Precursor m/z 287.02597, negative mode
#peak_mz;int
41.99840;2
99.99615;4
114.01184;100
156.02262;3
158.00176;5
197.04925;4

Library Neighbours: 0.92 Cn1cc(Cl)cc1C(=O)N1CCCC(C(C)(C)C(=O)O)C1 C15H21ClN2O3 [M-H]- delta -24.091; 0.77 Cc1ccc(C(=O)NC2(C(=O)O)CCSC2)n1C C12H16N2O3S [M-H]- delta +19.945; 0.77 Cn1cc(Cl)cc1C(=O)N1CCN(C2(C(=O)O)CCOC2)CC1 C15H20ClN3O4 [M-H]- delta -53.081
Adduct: [M-H]-
Neutral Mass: 288.0335
Formula: C11H13ClN2O3S
Smiles: Cn1cc(Cl)cc1C(=O)NC1(C(=O)O)CCSC1
Instrument: Orbitrap ID-X
Collision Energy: NCE 60
